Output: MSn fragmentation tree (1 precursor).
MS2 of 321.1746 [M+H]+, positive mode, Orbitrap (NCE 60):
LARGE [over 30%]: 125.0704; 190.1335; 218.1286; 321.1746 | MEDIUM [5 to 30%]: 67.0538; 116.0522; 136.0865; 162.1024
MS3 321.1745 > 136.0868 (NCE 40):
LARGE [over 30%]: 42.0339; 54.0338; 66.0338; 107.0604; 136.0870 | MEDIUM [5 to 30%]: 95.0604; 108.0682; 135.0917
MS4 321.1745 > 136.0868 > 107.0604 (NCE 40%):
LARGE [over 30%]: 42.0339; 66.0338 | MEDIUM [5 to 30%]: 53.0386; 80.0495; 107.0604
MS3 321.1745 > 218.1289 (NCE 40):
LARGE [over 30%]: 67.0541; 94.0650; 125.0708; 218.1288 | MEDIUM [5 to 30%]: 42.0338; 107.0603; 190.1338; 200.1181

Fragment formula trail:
C16H25N4OS+ -(C9H15NOS)-> C7H10N3+ -(CH3N)-> C6H7N2+
C16H25N4OS+ -(C4H9NS)-> C12H16N3O+
Question: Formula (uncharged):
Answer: C16H24N4OS
Question: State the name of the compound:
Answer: 4-[1-(2,6-dimethylpyrimidin-4-yl)piperidine-3-carbonyl]thiomorpholine
Question: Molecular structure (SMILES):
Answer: Cc1cc(N2CCCC(C(=O)N3CCSCC3)C2)nc(C)n1
